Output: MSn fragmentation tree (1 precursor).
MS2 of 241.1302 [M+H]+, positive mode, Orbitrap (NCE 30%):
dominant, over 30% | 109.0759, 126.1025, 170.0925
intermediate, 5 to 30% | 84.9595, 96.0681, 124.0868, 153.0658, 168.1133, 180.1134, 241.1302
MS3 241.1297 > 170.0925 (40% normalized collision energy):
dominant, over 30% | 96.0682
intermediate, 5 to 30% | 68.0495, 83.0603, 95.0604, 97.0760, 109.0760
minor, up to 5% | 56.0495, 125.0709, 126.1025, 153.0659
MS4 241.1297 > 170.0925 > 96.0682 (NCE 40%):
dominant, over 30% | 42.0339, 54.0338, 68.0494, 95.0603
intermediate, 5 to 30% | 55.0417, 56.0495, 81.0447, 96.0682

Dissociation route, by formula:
C10H17N4O3+ -(C3H5NO)-> C7H12N3O2+ -(C2H4NO2)-> C5H8N2+
{"formula": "C10H16N4O3", "class": "Peptidomimetics / Hybrid peptides", "np_class": "Amino acids and Peptides / Small peptides / Dipeptides", "name": "Anserine", "smiles": "Cn1cncc1CC(NC(=O)CCN)C(=O)O"}
